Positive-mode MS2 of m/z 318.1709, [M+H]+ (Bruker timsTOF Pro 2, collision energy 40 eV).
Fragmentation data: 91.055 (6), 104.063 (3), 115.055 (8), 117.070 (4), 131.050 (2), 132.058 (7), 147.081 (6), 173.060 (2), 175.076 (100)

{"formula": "C18H23NO4", "groups": "ester, amide, methoxy, benzene ring, pyrrolidine", "smiles": "CCOC(=O)C1CCCN1C(=O)c1ccc(OC)c(C2CC2)c1"}
